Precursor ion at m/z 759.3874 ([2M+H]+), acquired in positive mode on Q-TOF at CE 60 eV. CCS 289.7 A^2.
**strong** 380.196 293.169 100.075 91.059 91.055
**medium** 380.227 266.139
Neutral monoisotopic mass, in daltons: 379.1896
Formula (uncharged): C22H25N3O3
Annotate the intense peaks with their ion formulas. 380.196 C22H26N3O3+; 100.075 C5H10NO+; 91.055 C7H7+
Top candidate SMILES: CC1CN(Cc2ccccc2)CC(C(=O)Nc2ccc3c(c2)NC(=O)CC3)O1
